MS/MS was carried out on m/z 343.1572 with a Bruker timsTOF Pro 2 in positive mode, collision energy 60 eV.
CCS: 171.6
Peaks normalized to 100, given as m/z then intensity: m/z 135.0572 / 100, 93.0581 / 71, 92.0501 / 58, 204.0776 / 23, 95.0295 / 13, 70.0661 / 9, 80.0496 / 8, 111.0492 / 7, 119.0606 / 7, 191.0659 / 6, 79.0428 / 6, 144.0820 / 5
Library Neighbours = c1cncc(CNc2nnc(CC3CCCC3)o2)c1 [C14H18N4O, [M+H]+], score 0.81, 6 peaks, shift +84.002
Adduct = [M+H]+
Candidate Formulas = C18H19FN4O2 (+2.1 ppm), C16H24FN2O3P (-2.7 ppm), C13H25F2N2O4P (-6.1 ppm), C20H22O5 (+9.4 ppm); 57 CHNOPSFCl formulas within 10 ppm
Formula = C18H19FN4O2
Smiles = c1cnccc1CNC(=O)NC1CCCN(c2cccc(F)c2)C1=O
Name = 3-[1-(3-fluorophenyl)-2-oxopiperidin-3-yl]-1-[(pyridin-4-yl)methyl]urea
